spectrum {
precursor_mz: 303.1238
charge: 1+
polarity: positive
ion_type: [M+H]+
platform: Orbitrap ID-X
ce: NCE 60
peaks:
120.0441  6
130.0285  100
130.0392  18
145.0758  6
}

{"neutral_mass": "302.1168", "candidate_formulas": "C8H12F2N10O (+0.5 ppm), C18H14N4O (-0.8 ppm), C11H20F2O7 (-3.9 ppm); 23 CHNOPSFCl formulas within 5 ppm", "formula": "C18H14N4O", "precursor_ion": "C18H15N4O+", "smiles": "c1ccc(C#N)cc1C(=O)N1CC(n2cnc3ccccc32)C1"}
